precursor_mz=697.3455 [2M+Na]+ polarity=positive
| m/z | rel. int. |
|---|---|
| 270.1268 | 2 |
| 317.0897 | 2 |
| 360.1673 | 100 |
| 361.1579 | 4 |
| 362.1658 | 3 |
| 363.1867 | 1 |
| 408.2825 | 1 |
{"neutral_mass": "337.1790", "formula": "C20H23N3O2", "groups": "amide; benzene ring; pyridine", "smiles": "CC(=O)N1Cc2ccccc2CC1C(=O)N(C)CCc1ccccn1", "name": "(3S)-2-acetyl-N-methyl-N-[2-(pyridin-2-yl)ethyl]-1,2,3,4-tetrahydroisoquinoline-3-carboxamide", "instrument": "Bruker timsTOF Pro 2", "collision_energy": "40 eV", "ccs": "254.4"}
